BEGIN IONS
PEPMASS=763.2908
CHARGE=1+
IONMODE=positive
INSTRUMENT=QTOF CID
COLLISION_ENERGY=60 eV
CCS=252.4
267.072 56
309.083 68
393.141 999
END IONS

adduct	[2M+Na]+
formula	C18H21F3N2O3
precursor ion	C36H42F6N4NaO6+
fragments	267.072 C11H11F3N2NaO+
groups	amide; lactam; alcohol; benzene ring; trifluoromethyl
name	2-(1-hydroxycyclopentyl)-N-{2-oxo-1-[2-(trifluoromethyl)phenyl]pyrrolidin-3-yl}acetamide
smiles	O=C(CC1(O)CCCC1)NC1CCN(c2ccccc2C(F)(F)F)C1=O
